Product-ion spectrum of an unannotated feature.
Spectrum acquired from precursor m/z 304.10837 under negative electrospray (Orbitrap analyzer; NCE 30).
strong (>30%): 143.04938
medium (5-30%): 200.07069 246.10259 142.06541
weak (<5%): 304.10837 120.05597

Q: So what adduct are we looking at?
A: [M-H]-
Q: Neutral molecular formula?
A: C18H15N3O2
Q: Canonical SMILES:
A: O=C(COc1cccc2ccccc12)NN=Cc1cccnc1
